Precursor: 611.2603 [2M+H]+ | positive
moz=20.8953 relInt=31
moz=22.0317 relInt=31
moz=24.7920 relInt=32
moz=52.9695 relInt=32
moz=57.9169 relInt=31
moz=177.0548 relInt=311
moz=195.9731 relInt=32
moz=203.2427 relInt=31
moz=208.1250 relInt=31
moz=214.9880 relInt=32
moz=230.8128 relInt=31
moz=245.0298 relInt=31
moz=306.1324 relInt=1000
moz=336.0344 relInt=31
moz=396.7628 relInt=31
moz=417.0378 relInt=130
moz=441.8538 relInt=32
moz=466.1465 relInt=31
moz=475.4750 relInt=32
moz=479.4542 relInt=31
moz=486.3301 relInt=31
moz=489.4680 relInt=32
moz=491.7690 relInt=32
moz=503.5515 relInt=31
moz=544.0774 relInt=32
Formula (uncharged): C16H19NO5. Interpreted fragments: 306.1324 C16H20NO5+; 177.0548 C10H9O3+. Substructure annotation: carboxylic acid; amide; benzene ring; pyrrolidine. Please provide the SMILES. O=C(O)CC1CCCN1C(=O)c1ccc2c(c1)OCCCO2. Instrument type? Bruker timsTOF Pro 2. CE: stepped 20/40/60 eV. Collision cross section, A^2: 227.0.
